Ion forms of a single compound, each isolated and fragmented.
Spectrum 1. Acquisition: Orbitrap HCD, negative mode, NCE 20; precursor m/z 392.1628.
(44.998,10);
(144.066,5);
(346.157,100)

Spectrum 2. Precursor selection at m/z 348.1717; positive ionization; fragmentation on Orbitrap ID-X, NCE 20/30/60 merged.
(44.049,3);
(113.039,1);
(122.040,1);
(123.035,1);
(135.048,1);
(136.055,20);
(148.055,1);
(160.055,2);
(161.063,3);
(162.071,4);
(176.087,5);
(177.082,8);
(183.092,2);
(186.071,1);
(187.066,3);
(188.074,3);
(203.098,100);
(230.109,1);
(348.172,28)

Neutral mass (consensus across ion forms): 347.1646 from 392.1628 as [M+HCOO]-; 347.1644 from 348.1717 as [M+H]+
{"formula": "C18H22FN3O3", "fragments": "from the [M+H]+ precursor, 203.098 C12H12FN2+, 177.082 C10H10FN2+", "smiles": "Cc1c(C(C)NC(=O)C2(O)CCOCC2)cnn1-c1ccc(F)cc1"}
